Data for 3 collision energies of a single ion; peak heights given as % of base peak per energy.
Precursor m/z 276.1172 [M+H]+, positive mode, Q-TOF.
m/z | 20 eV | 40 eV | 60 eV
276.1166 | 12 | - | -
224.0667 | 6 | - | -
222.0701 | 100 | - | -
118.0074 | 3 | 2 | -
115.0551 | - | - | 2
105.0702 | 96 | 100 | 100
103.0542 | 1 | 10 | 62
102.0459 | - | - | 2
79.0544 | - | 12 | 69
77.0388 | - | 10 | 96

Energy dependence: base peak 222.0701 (C10H12N3OS+) at low CE -> 105.0702 (C8H9+) at high CE.
Which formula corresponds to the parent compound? C14H17N3OS. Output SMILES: CC=CCSc1n[nH]c(=O)n1CCc1ccccc1. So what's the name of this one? 3-(but-2-en-1-ylsulfanyl)-4-(2-phenylethyl)-4,5-dihydro-1H-1,2,4-triazol-5-one.
